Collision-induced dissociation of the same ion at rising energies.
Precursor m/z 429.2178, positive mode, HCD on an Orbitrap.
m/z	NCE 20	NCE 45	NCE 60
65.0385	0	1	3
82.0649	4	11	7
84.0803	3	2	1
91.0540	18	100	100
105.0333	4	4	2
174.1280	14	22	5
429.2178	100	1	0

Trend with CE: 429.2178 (C27H29N2O3+) dominant early, 91.0540 (C7H7+) dominant late.
- Adduct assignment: [M+H]+
- Main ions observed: 174.1280 C12H16N+; 91.0540 C7H7+; 82.0649 C5H8N+
- What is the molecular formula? C27H28N2O3
- Deduced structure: O=C(COc1ccc(C(=O)c2ccccc2)cc1)NC1CCN(Cc2ccccc2)CC1
- What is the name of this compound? AdipoRon
